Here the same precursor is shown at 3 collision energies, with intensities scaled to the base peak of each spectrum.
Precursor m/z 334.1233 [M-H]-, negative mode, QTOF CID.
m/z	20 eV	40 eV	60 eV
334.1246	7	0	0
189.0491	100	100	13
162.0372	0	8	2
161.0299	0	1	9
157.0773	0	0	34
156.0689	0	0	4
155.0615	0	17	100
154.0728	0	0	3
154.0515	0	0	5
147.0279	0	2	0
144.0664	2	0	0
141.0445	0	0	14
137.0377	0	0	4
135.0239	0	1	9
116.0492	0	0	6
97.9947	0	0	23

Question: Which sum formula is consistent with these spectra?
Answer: C16H21N3O3S
Question: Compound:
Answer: 3-(1-hydroxy-4-methoxybutan-2-yl)-1-[5-(2-methylphenyl)-1,3-thiazol-2-yl]urea
Question: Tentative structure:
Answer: COCCC(CO)NC(=O)Nc1ncc(-c2ccccc2C)s1
